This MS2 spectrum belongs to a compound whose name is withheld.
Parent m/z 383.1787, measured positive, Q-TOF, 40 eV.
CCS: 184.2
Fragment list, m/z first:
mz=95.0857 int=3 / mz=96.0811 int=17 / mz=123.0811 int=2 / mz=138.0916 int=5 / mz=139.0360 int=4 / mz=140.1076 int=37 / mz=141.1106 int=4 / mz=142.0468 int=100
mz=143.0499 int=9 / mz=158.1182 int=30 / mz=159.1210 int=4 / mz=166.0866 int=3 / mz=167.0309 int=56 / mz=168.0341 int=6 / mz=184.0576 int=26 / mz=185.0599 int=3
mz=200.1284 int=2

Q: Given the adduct [M+H]+, what is the neutral mass? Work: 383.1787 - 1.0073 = 382.1714 Da.
Elemental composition C19H24F2N2O4 (+2.6 ppm, RDBE 8), picked from 86 formulas within 10 ppm.
Proposed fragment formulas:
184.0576 C9H8F2NO+, loss of C10H17NO3
167.0309 C9H5F2O+, loss of C10H20N2O3
158.1182 C8H16NO2+, loss of C11H9F2NO2
142.0468 C7H6F2N+, loss of C12H19NO4
140.1076 C8H14NO+, loss of C11H11F2NO3
Q: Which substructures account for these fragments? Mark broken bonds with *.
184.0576 *C(NC(C)=O)c1c(F)cccc1F
167.0309 *C(=O)CC(*)c1c(F)cccc1F
158.1182 *N1CCCC(CCC(=O)O)C1
142.0468 *NC(*)c1c(F)cccc1F
Hit: 3-{1-[3-(2,6-difluorophenyl)-3-acetamidopropanoyl]piperidin-3-yl}propanoic acid, C19H24F2N2O4, CC(=O)NC(CC(=O)N1CCCC(CCC(=O)O)C1)c1c(F)cccc1F
